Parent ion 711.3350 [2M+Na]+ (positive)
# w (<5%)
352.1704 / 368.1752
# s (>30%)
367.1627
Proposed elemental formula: C19H24N2O4. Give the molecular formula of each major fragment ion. 367.1627 C19H24N2NaO4+. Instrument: Bruker timsTOF Pro 2. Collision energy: 20 eV. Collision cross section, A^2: 239.2.
